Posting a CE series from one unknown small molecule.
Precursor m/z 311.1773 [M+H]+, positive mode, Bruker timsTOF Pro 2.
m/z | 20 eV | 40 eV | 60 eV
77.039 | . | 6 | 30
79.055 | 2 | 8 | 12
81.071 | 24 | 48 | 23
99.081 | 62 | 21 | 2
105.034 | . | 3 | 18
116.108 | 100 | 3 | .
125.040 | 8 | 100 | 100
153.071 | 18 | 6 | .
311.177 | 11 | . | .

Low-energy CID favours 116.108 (C6H14NO+), whereas high-energy CID favours 125.040 (C7H6FO+).
1. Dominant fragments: 153.071 C9H10FO+, 125.040 C7H6FO+, 116.108 C6H14NO+, 99.081 C6H11O+, 81.071 C6H9+
2. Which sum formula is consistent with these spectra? C16H23FN2O3
3. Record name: 3-[(4-ethoxy-3-fluorophenyl)methyl]-1-(oxepan-4-yl)urea
4. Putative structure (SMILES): CCOc1ccc(CNC(=O)NC2CCCOCC2)cc1F
